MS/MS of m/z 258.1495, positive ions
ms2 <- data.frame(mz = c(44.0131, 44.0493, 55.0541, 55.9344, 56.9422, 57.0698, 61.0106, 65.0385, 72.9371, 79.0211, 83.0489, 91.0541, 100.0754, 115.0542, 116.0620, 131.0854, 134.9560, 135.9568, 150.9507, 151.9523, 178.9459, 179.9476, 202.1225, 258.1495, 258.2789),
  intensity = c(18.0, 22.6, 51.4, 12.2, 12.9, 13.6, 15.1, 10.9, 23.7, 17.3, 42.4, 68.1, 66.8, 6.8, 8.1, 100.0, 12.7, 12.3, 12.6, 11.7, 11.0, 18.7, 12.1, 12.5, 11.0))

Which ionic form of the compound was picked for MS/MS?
[M+H-H2O]+
Give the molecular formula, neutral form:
C16H21NO3
From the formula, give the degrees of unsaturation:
7
Which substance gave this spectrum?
2-methyl-3-[(1,2,3,4-tetrahydronaphthalen-2-yl)formamido]butanoic acid
Structural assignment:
CC(NC(=O)C1CCc2ccccc2C1)C(C)C(=O)O
MS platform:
Orbitrap ID-X, MSn scans merged into one pseudo-MS2
CE:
NCE 20/30/40/60 merged
